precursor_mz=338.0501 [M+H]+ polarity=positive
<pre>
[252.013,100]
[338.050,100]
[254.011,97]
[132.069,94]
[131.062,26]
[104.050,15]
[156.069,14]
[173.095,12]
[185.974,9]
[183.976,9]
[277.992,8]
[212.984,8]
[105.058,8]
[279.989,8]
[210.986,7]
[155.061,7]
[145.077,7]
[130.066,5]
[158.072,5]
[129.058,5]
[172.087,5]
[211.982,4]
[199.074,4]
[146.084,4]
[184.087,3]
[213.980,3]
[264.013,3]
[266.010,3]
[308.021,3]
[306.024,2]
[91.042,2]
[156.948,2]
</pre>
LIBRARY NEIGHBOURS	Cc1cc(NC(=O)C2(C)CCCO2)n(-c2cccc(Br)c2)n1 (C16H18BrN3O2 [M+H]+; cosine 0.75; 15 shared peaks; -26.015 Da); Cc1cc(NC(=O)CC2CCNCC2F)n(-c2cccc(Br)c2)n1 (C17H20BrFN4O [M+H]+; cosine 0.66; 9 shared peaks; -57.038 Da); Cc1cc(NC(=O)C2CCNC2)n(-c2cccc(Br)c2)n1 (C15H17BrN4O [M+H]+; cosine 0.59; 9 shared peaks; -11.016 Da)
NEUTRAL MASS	337.0426
FORMULA	C14H16BrN3O2
NAME	N-[1-(3-bromophenyl)-3-methyl-1H-pyrazol-5-yl]-3-methoxypropanamide
SMILES	COCCC(=O)Nc1cc(C)nn1-c1cccc(Br)c1
INSTRUMENT	Bruker timsTOF Pro 2
COLLISION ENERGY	20/40/60 eV combined
CCS	165.8
